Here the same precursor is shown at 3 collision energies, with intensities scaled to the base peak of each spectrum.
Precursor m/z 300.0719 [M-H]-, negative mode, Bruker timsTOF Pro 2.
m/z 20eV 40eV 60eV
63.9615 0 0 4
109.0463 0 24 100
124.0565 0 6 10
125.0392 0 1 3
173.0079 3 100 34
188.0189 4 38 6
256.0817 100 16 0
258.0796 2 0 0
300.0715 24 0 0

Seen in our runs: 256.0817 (C12H15FNO2S-) tops the low-energy scan, 109.0463 (C7H6F-) tops the high-energy scan.
Main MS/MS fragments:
256.0817 C12H15FNO2S-, 188.0189 C7H7FNO2S-, 173.0079 C7H6FO2S-, 109.0463 C7H6F-
Which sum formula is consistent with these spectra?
C13H16FNO4S
Predicted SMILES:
Cc1cc(S(=O)(=O)N2CCC(C)(C(=O)O)C2)ccc1F
